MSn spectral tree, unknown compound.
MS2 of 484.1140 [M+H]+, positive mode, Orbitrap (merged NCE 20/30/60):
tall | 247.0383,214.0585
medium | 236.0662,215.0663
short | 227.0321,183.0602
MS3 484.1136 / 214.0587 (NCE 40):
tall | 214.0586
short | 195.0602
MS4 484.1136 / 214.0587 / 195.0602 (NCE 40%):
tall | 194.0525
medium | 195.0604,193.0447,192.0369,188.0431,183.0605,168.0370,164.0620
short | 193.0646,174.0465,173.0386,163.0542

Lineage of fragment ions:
C24H20F2N3O4S+, minus C10H12N3O4S gives C14H8F2+, minus F gives C14H8F+
Write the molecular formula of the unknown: C24H19F2N3O4S. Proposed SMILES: c1ccc2c(c1)C(N1C3COCCN3C(=O)c3c(O)c(=O)ccn31)c1ccc(F)c(F)c1CS2. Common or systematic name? Baloxavir.
